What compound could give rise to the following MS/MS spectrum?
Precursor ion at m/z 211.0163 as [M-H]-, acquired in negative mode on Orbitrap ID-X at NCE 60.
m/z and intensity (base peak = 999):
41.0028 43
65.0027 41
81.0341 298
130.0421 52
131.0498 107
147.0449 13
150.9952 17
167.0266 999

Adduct [M-H]- -> M = 211.0163 + 1.0073 = 212.0236 Da
At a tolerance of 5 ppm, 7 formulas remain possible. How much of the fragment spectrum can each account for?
C8H5FN2O4 +1.1 ppm, 69%
C9H9O4P -1.3 ppm, 100%
C10H9ClO3 -2.1 ppm, 100%
C5H6F2N2O5 -4.3 ppm, 89%
Although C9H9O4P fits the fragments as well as C10H9ClO3 does, the formula is C10H9ClO3 (-2.1 ppm, RDBE 6).
Explained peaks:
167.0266 C9H8ClO-, loss of carbon dioxide (CO2)
131.0498 C9H7O-, loss of CHClO2
130.0421 C9H6O-, loss of CH2ClO2
65.0027 C4HO-, loss of C6H7ClO2
41.0028 C2HO-, loss of C8H7ClO2
Substructure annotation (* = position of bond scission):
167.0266 *C1COc2ccc(Cl)cc2C1
131.0498 *c1ccc2c(c1)CC(*)CO2
130.0421 *c1ccc2c(c1)CC(*)CO2
Answer: C10H9ClO3, O=C(O)C1COc2ccc(Cl)cc2C1
Because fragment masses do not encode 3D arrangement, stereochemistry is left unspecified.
